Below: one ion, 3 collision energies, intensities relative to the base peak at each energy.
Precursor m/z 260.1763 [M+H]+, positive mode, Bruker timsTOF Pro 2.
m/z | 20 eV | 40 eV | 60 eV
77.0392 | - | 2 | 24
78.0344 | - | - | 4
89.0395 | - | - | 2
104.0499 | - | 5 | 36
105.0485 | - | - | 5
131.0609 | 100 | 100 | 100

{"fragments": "131.0609 C8H7N2+, 77.0392 C6H5+", "formula": "C15H21N3O", "smiles": "OCC1CCC(NCc2ccc3[nH]cnc3c2)CC1"}
